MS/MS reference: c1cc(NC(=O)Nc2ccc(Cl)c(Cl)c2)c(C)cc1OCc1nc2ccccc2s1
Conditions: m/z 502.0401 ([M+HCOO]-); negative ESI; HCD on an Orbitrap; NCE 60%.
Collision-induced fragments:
TALL [> 30 %]: 159.9725
MEDIUM [5–30 %]: 148.0225; 121.0531; 134.0067
SHORT [≤ 5 %]: 123.9956
